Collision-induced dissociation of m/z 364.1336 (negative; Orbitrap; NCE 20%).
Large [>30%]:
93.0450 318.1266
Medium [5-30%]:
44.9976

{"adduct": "[M+HCOO]-", "candidate_formulas": "C16H21N3O2S (-0.2 ppm), C14H23FNO4P (+1.6 ppm), C11H24F2NO5P (-1.9 ppm), C12H24ClF2NO4 (-2.5 ppm), C13H22FN3O3S (-3.7 ppm); 22 CHNOPSFCl formulas within 5 ppm", "formula": "C16H21N3O2S", "fragments": "318.1266 C16H20N3O2S-", "smiles": "CC(C)(C)c1ccc(S(=O)(=O)N2CCc3nc[nH]c3C2)cc1"}
